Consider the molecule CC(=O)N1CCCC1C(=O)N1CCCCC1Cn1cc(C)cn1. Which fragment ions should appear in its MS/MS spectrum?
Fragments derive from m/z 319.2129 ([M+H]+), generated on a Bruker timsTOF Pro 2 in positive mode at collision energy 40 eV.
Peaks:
mass,Intensity,ion
126.092,100,C7H12NO+
70.065,73,C4H8N+
237.161,41,C13H21N2O2+
112.076,36,C6H10NO+
98.097,20,C6H12N+
168.103,14,C9H14NO2+
180.150,4,C10H18N3+
Collision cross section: 171.2
